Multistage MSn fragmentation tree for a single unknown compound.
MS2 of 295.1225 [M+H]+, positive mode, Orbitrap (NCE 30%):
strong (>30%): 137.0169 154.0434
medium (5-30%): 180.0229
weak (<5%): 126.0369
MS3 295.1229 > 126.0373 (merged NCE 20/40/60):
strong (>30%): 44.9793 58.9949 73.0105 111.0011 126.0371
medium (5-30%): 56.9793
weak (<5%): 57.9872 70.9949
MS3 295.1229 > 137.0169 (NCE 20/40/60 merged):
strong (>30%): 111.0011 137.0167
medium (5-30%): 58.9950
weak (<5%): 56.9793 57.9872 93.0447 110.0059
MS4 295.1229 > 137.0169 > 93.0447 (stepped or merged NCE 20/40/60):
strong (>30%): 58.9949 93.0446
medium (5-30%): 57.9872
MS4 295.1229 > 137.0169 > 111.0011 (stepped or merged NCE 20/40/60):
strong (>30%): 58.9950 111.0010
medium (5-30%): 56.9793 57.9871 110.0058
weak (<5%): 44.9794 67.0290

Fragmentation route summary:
C13H19N4O2S+ -(C7H14N2O2)-> C6H5N2S+ -(CS)-> C5H5N2+
C13H19N4O2S+ -(C7H14N2O2)-> C6H5N2S+ -(C2H2)-> C4H3N2S+
formula	C13H18N4O2S
smiles	O=C(NCc1cn2ccsc2n1)NC1CCC(O)CC1
name	1-(4-hydroxycyclohexyl)-3-({imidazo[2,1-b][1,3]thiazol-6-yl}methyl)urea
